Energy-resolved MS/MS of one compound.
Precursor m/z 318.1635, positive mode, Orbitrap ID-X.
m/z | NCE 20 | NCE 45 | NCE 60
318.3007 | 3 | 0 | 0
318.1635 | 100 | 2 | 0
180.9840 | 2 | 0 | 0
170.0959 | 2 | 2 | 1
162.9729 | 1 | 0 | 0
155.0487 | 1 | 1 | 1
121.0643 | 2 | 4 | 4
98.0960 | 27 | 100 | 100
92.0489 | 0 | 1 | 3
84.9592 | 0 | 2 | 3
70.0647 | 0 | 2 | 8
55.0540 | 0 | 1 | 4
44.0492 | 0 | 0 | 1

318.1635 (C17H24N3OS+) dominates at low energy and 98.0960 (C6H12N+) at high energy.
Adduct	[M+H]+
Formula	C17H23N3OS
Smiles	N#Cc1c(NC(=O)CN2CCCCC2)sc2c1CCCCC2
Name	N-(3-cyano-5,6,7,8-tetrahydro-4H-cyclohepta[b]thien-2-yl)-2-(1-piperidinyl)acetamide
